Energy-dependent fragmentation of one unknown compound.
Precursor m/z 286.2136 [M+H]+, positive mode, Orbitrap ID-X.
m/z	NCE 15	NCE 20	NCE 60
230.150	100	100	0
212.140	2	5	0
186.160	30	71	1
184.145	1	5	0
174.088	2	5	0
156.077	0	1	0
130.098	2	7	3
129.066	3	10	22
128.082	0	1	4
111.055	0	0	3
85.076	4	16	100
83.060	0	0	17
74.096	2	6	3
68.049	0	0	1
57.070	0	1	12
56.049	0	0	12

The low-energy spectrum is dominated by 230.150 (C10H20N3O3+), the high-energy spectrum by 85.076 (C4H9N2+).
Write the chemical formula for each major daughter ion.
230.150 C10H20N3O3+, 186.160 C9H20N3O+, 129.066 C5H9N2O2+, 85.076 C4H9N2+, 83.060 C4H7N2+, 57.070 C4H9+, 56.049 C3H6N+
Anyone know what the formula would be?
C14H27N3O3
Top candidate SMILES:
CC(C)(C)NC(=O)C1CN(C(=O)OC(C)(C)C)CCN1
